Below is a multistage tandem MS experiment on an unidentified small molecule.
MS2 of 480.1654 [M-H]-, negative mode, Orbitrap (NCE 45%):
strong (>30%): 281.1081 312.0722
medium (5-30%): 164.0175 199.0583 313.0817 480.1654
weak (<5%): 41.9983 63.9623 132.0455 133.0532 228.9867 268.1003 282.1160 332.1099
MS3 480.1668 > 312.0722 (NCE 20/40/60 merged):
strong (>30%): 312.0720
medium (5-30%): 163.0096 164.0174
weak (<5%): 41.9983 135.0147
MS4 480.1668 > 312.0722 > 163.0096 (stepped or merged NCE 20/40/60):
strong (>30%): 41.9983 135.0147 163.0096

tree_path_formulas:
C27H30NO3S2- -(C13H12)-> C14H18NO3S2- -(C6H13O2S)-> C8H5NOS-
MolecularFormula:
C27H31NO3S2
Candidate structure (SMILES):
CCCCCCS(=O)(=O)NC(=O)c1ccc(CSCc2ccc(-c3ccccc3)cc2)cc1
